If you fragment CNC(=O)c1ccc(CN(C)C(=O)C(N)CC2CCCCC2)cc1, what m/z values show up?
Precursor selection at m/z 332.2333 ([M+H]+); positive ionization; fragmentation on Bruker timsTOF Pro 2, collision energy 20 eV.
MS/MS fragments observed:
126.128 67
148.076 20
179.118 100
273.196 7
289.202 26
332.233 18
Collision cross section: 190.6
